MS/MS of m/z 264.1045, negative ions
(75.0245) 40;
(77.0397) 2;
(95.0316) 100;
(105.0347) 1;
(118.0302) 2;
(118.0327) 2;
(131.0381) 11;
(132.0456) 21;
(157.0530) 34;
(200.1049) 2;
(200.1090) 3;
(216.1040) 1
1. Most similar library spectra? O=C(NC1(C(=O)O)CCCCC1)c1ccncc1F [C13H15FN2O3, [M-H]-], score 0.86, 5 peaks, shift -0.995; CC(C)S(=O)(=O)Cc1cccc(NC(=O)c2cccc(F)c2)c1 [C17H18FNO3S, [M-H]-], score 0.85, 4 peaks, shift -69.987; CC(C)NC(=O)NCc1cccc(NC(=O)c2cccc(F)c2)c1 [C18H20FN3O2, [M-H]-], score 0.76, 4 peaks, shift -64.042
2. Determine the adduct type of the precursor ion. [M-H]-
3. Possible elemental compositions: C14H16FNO3 (+1.3 ppm), C9H17ClFN5O (+4.6 ppm), C8H17FN5O2P (+5.2 ppm), C12H13F2N5 (-8.0 ppm), C12H16ClN5 (+8.9 ppm); 17 CHNOPSFCl formulas within 10 ppm
4. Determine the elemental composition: C14H16FNO3
5. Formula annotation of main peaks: 157.0530 C10H7NO-; 132.0456 C8H6NO-; 131.0381 C8H5NO-; 95.0316 C6H4F-; 75.0245 C6H3-
6. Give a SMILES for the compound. O=C(NC1(C(=O)O)CCCCC1)c1ccccc1F
7. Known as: 1-(2-fluorobenzamido)cyclohexane-1-carboxylic acid
8. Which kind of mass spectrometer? Bruker timsTOF Pro 2
9. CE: 40 eV
10. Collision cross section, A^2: 163.1
